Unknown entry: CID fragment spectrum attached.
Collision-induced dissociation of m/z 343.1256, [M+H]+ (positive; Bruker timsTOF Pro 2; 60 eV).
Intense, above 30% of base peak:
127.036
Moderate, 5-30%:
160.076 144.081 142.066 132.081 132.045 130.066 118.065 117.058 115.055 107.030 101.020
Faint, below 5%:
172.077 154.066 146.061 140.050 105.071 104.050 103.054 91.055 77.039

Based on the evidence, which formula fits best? C19H16F2N2O2. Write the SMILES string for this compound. c1(CC(=O)N2CCC3(C2)C(=O)Nc2ccccc23)cc(F)ccc1F.
